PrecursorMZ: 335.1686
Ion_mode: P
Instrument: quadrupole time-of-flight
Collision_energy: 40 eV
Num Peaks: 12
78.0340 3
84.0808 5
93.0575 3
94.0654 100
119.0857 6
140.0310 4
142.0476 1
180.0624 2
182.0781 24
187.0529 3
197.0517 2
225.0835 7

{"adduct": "[M+H]+", "neutral_mass": "334.1605", "precursor_ion": "C17H21F2N4O+", "fragments": "225.0835 C11H11F2N2O+, 182.0781 C10H10F2N+, 140.0310 C7H4F2N+, 94.0654 C6H8N+", "formula": "C17H20F2N4O", "name": "1-[1-(2,4-difluorophenyl)pyrrolidin-3-yl]-3-[(1-methyl-1H-pyrrol-3-yl)methyl]urea", "smiles": "Cn1ccc(CNC(=O)NC2CCN(c3ccc(F)cc3F)C2)c1"}
